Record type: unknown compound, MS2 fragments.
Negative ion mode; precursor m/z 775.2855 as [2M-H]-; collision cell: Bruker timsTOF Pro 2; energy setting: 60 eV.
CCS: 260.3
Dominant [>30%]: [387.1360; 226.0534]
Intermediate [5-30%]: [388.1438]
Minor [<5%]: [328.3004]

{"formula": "C20H24N2O4S", "smiles": "CC1(C)Cc2cccc(S(=O)(=O)N3CCN(c4ccccc4O)CC3)c2O1"}
